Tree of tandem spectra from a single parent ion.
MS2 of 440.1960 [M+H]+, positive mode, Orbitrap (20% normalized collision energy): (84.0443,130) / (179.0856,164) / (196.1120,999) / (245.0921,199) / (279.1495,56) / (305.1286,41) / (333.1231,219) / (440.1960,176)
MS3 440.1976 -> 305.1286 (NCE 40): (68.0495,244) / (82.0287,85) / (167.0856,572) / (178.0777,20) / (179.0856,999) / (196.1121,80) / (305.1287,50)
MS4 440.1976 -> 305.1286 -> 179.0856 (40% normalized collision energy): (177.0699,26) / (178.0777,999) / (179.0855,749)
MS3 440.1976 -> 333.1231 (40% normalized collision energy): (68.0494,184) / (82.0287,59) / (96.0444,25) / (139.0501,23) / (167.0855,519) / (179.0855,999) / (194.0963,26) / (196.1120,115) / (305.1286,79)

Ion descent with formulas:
C27H26N3O3+ -(C8H9NO)-> C19H17N2O2+ -(C5H6N2O2)-> C14H11+
C27H26N3O3+ -(C7H9N)-> C20H17N2O3+
Question: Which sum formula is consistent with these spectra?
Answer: C27H25N3O3
Question: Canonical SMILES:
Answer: C1c2ccccc2-c2ccccc2CN1C(=O)CCC1NC(=O)N(c2cccc(C)c2)C1=O
